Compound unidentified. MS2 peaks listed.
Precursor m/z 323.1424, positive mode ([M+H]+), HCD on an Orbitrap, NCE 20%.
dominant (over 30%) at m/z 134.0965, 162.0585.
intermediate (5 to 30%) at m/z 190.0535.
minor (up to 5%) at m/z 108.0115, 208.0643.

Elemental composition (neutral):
C16H22N2O3S
Functional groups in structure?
amide; sulfonamide; benzene ring; piperidine
Output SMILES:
CS(=O)(=O)N1CCC(C(=O)NC2(c3ccccc3)CC2)CC1
